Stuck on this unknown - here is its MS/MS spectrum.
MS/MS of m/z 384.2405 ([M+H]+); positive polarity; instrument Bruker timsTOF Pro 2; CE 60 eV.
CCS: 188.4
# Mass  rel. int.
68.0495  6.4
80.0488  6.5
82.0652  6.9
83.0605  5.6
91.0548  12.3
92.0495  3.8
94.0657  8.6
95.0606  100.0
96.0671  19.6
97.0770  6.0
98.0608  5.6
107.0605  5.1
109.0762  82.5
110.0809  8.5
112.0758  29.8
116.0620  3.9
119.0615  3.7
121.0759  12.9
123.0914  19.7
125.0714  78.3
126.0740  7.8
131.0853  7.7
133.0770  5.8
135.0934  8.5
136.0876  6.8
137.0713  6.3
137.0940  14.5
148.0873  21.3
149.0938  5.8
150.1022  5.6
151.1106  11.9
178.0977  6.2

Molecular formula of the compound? C21H29N5O2
SMILES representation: CN1CCOC(CNC(=O)NCC2CC2c2ccccc2)C1c1cnn(C)c1
